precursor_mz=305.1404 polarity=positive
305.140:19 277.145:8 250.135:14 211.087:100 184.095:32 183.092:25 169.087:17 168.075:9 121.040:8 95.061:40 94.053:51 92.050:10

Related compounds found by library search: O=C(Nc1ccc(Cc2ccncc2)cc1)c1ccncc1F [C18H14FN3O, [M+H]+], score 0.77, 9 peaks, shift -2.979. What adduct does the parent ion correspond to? [M+H]+. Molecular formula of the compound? C18H16N4O. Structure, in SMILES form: Cc1cc(C(=O)Nc2ccc(Cc3ccncc3)cc2)cnn1. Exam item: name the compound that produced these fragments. 6-methyl-N-{4-[(pyridin-4-yl)methyl]phenyl}pyridazine-4-carboxamide. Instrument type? Bruker timsTOF Pro 2. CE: 40 eV. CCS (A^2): 174.5.
